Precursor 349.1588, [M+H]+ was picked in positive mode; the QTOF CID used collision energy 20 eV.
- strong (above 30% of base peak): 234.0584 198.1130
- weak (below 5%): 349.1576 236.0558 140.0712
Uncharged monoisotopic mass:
348.1508
So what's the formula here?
C18H24N2O3S
Fragment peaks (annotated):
234.0584 C12H12NO2S+, 198.1130 C10H16NO3+
Candidate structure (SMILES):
CC1CN(C(=O)CCC(=O)N2CCSc3ccccc32)C(C)CO1
